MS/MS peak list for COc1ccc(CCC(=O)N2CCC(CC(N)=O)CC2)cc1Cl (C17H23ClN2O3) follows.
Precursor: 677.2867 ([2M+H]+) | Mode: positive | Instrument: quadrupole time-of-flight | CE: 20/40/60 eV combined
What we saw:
339.146 (100, C17H24ClN2O3+), 143.118 (19, C7H15N2O+), 126.092 (28, C7H12NO+)
Ion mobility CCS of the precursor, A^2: 256.2
